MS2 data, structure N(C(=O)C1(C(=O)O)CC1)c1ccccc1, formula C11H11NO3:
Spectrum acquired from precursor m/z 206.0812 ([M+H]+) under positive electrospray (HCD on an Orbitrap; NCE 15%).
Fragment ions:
+++ over 30%: m/z 188.0706, 94.0649, 206.0811, 113.0231
++ 5 to 30%: m/z 69.0332, 120.0442
+ up to 5%: m/z 105.0333, 95.0125
